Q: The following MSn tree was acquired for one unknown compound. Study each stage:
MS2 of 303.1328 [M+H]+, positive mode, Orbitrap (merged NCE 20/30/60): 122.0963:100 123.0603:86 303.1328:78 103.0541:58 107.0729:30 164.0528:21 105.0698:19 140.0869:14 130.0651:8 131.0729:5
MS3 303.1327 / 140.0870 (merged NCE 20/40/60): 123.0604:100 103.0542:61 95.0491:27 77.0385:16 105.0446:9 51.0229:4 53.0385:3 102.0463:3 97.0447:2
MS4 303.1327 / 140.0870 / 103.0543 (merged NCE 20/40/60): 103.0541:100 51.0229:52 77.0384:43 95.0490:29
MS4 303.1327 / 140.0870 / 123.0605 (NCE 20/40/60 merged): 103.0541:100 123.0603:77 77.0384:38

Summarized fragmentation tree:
C17H20FN2S+, minus C9H9NS gives C8H11FN+, minus FH4N gives C8H7+
C17H20FN2S+, minus C9H9NS gives C8H11FN+, minus H3N gives C8H8F+
Which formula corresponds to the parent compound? C17H19FN2S
Inferred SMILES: c1cc(F)ccc1CCNC(=S)Nc1cc(C)ccc1C
